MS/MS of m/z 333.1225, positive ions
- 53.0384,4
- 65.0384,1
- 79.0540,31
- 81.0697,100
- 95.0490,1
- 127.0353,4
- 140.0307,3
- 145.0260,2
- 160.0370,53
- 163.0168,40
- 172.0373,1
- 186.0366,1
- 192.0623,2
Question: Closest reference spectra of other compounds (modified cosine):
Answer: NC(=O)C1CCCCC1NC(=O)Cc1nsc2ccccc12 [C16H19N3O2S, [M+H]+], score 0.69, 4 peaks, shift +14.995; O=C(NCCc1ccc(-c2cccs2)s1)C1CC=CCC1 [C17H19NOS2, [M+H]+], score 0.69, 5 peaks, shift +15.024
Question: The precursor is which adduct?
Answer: [M+H]+
Question: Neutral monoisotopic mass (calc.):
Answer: 332.1148
Question: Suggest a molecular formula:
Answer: C15H16F4N2O2
Question: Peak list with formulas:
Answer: 163.0168 C7H3F4+, 160.0370 C7H5F3N+, 81.0697 C6H9+, 79.0540 C6H7+, 53.0384 C4H5+
Question: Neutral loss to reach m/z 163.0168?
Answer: C8H14N2O2
Question: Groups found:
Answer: amide; benzene ring; aryl fluoride
Question: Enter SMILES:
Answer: NC(=O)C1(CNC(=O)C(F)(F)c2c(F)cccc2F)CCCC1
Question: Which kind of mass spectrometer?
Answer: Orbitrap ID-X
Question: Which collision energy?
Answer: NCE 60%
